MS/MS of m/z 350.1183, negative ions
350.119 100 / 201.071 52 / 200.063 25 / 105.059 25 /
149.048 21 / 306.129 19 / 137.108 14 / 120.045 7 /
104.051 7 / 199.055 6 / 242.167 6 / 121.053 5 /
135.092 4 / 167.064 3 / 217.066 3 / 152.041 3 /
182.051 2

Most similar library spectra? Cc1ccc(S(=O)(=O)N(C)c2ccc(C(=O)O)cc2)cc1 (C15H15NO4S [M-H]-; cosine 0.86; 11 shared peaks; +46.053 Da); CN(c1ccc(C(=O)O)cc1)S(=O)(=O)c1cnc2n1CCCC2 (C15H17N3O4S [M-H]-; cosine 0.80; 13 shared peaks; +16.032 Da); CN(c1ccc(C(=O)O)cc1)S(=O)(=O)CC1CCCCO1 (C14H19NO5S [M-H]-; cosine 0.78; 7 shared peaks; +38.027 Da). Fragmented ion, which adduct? [M-H]-. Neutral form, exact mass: 351.1253. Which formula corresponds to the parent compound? C16H21N3O4S. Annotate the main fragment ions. 306.129 C15H20N3O2S-, 201.071 C8H13N2O2S-, 200.063 C8H12N2O2S-, 149.048 C8H7NO2-, 137.108 C8H13N2-, 120.045 C7H6NO-, 105.059 C7H7N-, 104.051 C7H6N-. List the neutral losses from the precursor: CO2 (carbon dioxide) to 306.129. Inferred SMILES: CCc1nn(C)c(CC)c1S(=O)(=O)N(C)c1ccc(C(=O)O)cc1. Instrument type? Bruker timsTOF Pro 2. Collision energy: stepped 20/40/60 eV. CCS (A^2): 184.5.
